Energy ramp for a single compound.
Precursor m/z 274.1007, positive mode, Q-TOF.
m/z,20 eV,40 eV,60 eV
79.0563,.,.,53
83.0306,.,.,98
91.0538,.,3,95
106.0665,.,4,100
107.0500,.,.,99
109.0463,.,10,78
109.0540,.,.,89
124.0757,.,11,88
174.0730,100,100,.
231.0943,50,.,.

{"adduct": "[M+H]+", "formula": "C11H13F2N3O3", "smiles": "Cc1c(NC(=O)CNC(N)=O)cccc1OC(F)F"}
